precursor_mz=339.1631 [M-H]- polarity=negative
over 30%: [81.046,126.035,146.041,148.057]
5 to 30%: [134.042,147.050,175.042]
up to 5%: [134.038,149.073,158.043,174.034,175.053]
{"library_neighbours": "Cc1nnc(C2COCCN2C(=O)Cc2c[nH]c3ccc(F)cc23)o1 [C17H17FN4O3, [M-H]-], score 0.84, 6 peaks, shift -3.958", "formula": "C19H21FN4O", "fragments": "148.057 C9H7FN-, 147.050 C9H6FN-, 146.041 C9H5FN-, 134.042 C8H5FN-, 126.035 C9H4N-, 81.046 C4H5N2-", "groups": "amide, benzene ring, indole, pyrrolidine, pyrazole, aryl fluoride", "smiles": "Cc1cnn(CC2CCCN2C(=O)Cc2c[nH]c3cc(F)ccc23)c1", "instrument": "Bruker timsTOF Pro 2", "collision_energy": "60 eV", "ccs": "175.0"}
